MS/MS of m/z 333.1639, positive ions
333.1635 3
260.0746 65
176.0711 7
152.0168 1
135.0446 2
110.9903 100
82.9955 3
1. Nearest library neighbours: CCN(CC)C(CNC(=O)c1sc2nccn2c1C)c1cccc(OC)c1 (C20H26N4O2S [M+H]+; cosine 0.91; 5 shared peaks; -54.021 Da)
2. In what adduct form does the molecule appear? [M+H]+
3. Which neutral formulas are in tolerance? C18H24N2O2S (+2.3 ppm), C8H22F2N8O2S (+3.5 ppm), C20H25ClO2 (+7.0 ppm), C15H28N2O2S2 (-7.8 ppm); 53 CHNOPSFCl formulas within 10 ppm
4. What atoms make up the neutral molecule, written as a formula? C18H24N2O2S
5. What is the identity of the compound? N-[2-(diethylamino)-2-(3-methoxyphenyl)ethyl]thiophene-2-carboxamide
6. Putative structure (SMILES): CCN(CC)C(CNC(=O)c1cccs1)c1cccc(OC)c1
7. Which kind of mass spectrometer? Bruker timsTOF Pro 2
8. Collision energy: 20/40/60 eV combined
9. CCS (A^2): 177.1
